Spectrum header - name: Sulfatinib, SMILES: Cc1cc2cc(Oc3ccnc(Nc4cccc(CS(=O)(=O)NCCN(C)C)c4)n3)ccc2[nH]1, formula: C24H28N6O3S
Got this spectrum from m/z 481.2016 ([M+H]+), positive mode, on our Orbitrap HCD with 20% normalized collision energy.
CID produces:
72.0804 32 C4H10N+
87.0914 3 C4H11N2+
89.1070 19 C4H13N2+
329.1396 63 C20H17N4O+
347.1500 15
481.2017 100 C24H29N6O3S+
